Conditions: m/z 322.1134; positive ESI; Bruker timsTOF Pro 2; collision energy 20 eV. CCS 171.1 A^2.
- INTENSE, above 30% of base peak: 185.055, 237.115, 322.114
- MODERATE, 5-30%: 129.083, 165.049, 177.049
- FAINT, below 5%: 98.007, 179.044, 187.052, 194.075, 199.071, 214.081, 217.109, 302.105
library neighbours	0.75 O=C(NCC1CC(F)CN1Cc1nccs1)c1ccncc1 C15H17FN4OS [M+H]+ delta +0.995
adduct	[M+H]+
formula	C14H16FN5OS
smiles	C(NC(=O)c1ccnnc1)C1CC(F)CN1Cc1nccs1
